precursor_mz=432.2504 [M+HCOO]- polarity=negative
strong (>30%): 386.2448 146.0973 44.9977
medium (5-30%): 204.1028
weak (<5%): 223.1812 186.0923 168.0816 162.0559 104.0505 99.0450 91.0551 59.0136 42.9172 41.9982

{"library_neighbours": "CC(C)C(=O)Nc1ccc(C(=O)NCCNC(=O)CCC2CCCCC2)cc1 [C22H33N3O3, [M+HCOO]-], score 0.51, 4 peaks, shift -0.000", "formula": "C22H33N3O3", "fragments": "386.2448 C22H32N3O3-; 204.1028 C12H14NO2-; 186.0923 C12H12NO-; 162.0559 C9H8NO2-; 146.0973 C10H12N-", "neutral_losses": "CH2O2 (formic acid from the adduct) to 386.2448", "diagnostic_ions": "41.9982 = cyanate", "groups": "amide, lactam, secondary amine, benzene ring, piperidine, morpholine", "smiles": "CC1OCC(=O)N(Cc2ccccc2)C1C(=O)NC1CC(C)(C)NC(C)(C)C1", "instrument": "Orbitrap ID-X, MSn scans merged into one pseudo-MS2", "collision_energy": "stepped or merged NCE 15/20/40/60"}
